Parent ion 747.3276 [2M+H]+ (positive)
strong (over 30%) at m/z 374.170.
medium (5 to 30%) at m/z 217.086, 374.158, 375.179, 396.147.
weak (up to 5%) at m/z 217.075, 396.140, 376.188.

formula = C17H22F3N3O3
smiles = CC(C)Oc1ccc(CNC(=O)N2CCNC(=O)C2C)c(C(F)(F)F)c1
instrument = Bruker timsTOF Pro 2
collision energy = 20 eV
